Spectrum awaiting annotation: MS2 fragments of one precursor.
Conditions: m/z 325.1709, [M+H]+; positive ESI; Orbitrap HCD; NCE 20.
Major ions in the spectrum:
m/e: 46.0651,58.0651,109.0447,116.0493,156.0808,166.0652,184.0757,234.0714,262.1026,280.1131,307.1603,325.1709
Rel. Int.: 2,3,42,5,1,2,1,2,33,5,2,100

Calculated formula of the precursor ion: C20H22FN2O+. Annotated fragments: 280.1131 C18H15FNO+, 262.1026 C18H13FN+, 116.0493 C8H6N+, 109.0447 C7H6F+, 58.0651 C3H8N+. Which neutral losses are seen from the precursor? C2H7N (dimethylamine or ethylamine) to 280.1131. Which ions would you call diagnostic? 109.0447 = fluorobenzyl; 58.0651 = dimethyliminium. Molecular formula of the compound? C20H21FN2O. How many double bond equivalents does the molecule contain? 11. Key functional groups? tertiary amine, nitrile, benzene ring, aryl fluoride. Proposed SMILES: CN(C)CCCC1(c2ccc(F)cc2)OCc2cc(C#N)ccc21. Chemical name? Escitalopram.
